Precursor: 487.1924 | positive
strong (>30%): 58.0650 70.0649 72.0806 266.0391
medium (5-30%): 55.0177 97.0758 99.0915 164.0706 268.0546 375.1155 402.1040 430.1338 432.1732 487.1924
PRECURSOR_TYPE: [M+H]+
neutral_monoisotopic_mass: 486.1838
Determine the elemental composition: C26H26N6O2S
Which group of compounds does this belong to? Organoheterocyclic compounds > Diazinanes > Piperazines
Inferred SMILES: C=CC(=O)Nc1cccc(Oc2nc(Nc3ccc(N4CCN(C)CC4)cc3)nc3ccsc23)c1
Name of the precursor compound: Olmutinib
Which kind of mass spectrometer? Orbitrap ID-X
Which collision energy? NCE 45%
